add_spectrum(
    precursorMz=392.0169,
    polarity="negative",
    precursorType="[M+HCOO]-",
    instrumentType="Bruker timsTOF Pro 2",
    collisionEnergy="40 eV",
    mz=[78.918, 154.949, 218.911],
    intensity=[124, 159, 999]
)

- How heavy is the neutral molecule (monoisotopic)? 347.0191
- Top-ranked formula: C13H18BrNO3S
- Is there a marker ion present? 78.918 = bromide
- Name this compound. 3-(3-bromobenzenesulfonyl)-N-(2-methylpropyl)propanamide
- 2D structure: c1cc(Br)cc(S(=O)(=O)CCC(=O)NCC(C)C)c1
